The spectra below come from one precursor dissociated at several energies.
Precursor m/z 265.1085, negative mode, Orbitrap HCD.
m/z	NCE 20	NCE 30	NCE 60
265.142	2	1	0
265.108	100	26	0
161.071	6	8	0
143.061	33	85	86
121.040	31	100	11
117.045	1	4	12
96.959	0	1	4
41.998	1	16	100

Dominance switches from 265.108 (C15H13N4O-) to 41.998 (CNO-) across the collision energy range.
1. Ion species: [M-H]-
2. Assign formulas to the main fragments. 143.061 C9H7N2-; 121.040 C6H5N2O-; 117.045 C7H5N2-; 41.998 CNO-
3. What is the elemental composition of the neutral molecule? C15H14N4O
4. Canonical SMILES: CC(NC(=O)c1cccnc1)c1nc2ccccc2[nH]1
